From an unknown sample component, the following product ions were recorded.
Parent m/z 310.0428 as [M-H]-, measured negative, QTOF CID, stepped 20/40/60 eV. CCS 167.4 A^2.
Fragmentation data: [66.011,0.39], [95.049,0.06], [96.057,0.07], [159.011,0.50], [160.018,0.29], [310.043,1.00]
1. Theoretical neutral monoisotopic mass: 311.0495
2. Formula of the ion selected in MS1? C13H13ClN3O2S-
3. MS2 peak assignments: 160.018 C4H6N3O2S-; 159.011 C4H5N3O2S-; 66.011 C2N3-
4. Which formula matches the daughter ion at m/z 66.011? C2N3-
5. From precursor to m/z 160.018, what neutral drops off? C9H7Cl
6. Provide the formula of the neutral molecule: C13H14ClN3O2S
7. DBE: 8
8. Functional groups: benzene ring, aryl chloride
9. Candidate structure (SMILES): CCc1nnc(S(=O)(=O)C2CCc3c(Cl)cccc32)[nH]1
